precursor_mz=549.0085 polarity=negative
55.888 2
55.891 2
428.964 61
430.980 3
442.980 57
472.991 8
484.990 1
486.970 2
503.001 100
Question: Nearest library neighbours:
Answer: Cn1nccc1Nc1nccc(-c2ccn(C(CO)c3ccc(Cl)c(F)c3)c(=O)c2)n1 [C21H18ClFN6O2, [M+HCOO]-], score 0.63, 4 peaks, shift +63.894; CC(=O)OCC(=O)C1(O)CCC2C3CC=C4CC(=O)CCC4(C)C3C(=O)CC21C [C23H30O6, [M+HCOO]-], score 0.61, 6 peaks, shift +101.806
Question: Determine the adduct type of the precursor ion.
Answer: [M+HCOO]-
Question: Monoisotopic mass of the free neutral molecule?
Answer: 504.0106
Question: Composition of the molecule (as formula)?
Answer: C17H15F2IN4O4
Question: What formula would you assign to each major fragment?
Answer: 503.001 C17H14F2IN4O4-
Question: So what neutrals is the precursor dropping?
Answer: CH2O2 (formic acid from the adduct) to 503.001
Question: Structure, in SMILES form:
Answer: Cn1c(=O)c(F)c(Nc2ccc(I)cc2F)c2c(=O)n(CC(O)CO)cnc21
Question: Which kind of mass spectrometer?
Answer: Orbitrap ID-X
Question: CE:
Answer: 20% (normalized)
